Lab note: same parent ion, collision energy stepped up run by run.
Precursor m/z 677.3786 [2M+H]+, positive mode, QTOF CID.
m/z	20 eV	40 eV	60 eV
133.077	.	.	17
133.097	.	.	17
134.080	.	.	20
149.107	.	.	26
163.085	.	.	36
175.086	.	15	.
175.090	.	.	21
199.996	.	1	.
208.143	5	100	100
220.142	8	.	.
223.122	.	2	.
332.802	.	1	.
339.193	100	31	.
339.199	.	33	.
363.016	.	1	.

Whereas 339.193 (C18H23N6O+) is the most intense fragment under gentle conditions, 208.143 (C11H18N3O+) prevails under harsh ones.
{"fragments": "339.193 C18H23N6O+; 208.143 C11H18N3O+; 175.086 C10H11N2O+; 163.085 C9H11N2O+; 149.107 C9H13N2+; 133.077 C8H9N2+", "formula": "C18H22N6O", "smiles": "CCN1C(=O)CCC(CNc2cc(C#N)ccn2)C1c1cnn(C)c1"}
